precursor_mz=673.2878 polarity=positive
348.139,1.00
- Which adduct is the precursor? [2M+Na]+
- Which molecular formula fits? C17H21F2NO3
- Precursor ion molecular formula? C34H42F4N2NaO6+
- Instrument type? Bruker timsTOF Pro 2
- CE: 40 eV
- CCS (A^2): 241.6
